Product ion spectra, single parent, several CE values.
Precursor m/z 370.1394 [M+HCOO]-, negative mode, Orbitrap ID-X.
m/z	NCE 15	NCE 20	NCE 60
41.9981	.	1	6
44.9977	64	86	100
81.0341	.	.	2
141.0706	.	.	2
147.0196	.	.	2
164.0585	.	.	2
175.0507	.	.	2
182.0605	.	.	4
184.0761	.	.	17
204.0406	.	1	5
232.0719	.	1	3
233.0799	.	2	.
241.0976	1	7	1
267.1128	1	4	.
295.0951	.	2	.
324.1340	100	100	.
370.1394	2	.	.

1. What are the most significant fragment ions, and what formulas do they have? 324.1340 C18H18N3O3-, 184.0761 C12H10NO-
2. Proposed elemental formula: C18H19N3O3
3. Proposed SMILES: CNC(=O)c1cc(C(=O)NC2CC2)cn(Cc2ccccc2)c1=O
